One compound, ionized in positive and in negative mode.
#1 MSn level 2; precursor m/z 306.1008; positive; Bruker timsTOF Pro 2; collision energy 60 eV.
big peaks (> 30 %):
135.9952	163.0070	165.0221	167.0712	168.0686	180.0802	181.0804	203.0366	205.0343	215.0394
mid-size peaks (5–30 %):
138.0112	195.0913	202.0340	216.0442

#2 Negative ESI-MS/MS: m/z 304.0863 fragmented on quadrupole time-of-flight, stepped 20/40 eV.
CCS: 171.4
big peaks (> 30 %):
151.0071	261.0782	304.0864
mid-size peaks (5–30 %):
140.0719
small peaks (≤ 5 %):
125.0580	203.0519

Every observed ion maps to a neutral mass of 305.0935 from 306.1008 as [M+H]+, 305.0936 from 304.0863 as [M-H]-.
FORMULA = C15H16ClN3O2
FRAGMENTS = from the [M+H]+ precursor, 215.0394 C12H8ClN2+, 203.0366 C11H8ClN2+, 168.0686 C11H8N2+, 165.0221 C8H6ClN2+, 163.0070 C8H4ClN2+
SMILES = N#Cc1ccc(Cl)cc1N1CC2COCCC2(C(N)=O)C1
